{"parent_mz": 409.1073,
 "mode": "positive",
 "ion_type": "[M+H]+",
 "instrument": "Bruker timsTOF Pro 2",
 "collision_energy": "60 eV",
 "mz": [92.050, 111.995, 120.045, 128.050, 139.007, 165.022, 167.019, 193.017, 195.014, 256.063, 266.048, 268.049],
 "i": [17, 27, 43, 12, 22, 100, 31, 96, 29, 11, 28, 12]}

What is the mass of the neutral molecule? 408.0989
What's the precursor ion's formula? C21H18ClN4O3+
Label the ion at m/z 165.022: C8H6ClN2+
Give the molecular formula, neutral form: C21H17ClN4O3
Chemical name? 2-[({7-chloro-4-oxo-4H-pyrido[1,2-a]pyrimidin-2-yl}methyl)amino]-N-[(furan-2-yl)methyl]benzamide
What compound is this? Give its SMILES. O=C(NCc1ccco1)c1ccccc1NCc1cc(=O)n2cc(Cl)ccc2n1
